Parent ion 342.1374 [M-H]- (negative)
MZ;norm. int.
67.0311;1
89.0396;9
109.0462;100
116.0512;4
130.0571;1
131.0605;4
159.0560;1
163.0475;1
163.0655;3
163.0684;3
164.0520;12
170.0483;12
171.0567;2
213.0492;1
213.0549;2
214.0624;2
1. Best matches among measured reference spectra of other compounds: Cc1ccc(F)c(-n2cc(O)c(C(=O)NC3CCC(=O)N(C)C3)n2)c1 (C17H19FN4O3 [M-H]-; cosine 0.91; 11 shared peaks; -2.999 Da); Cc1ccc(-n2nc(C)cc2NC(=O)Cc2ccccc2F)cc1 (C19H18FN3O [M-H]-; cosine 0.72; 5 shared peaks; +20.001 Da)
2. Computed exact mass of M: 343.1445
3. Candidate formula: C17H18FN5O2
4. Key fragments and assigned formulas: 163.0684 C9H8FN2-; 109.0462 C7H6F-; 89.0396 C7H5-
5. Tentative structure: Cc1ccc(F)c(-n2cc(O)c(C(=O)NCCCn3ccnc3)n2)c1
6. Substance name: 1-(2-fluoro-5-methylphenyl)-4-hydroxy-N-[3-(1H-imidazol-1-yl)propyl]-1H-pyrazole-3-carboxamide
7. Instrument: Bruker timsTOF Pro 2
8. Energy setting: 40 eV
9. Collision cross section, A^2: 189.4
